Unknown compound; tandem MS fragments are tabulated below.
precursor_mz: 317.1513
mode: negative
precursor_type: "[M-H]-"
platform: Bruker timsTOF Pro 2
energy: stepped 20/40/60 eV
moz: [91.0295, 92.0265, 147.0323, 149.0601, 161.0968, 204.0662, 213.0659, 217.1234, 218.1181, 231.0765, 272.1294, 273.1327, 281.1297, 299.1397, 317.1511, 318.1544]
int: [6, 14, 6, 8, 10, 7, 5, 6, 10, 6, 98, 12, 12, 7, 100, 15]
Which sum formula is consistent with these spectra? C17H22N2O4. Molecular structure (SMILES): NC(=O)C1(O)CCN(C(=O)c2cccc(OC3CCCC3)c2)C1.
